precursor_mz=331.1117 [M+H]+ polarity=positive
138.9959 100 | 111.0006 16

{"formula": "C17H18N2O3S", "rdbe": "10", "smiles": "c1c(OC)ccc(NC(=O)Cc2cccs2)c1C(=O)NC1CC1", "instrument": "Bruker timsTOF Pro 2", "collision_energy": "40 eV", "ccs": "250.9"}
